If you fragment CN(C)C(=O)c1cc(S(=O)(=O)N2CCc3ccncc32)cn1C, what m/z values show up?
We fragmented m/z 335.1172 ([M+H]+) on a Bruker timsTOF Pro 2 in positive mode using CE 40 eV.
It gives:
92.051 : 5% [C6H6N+], 93.058 : 100% [C6H7N+], 107.037 : 10%, 119.061 : 48% [C7H7N2+], 120.068 : 47% [C7H8N2+], 124.040 : 6%, 172.007 : 11% [C6H6NO3S+], 290.060 : 9% [C13H12N3O3S+]
CCS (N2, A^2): 182.8
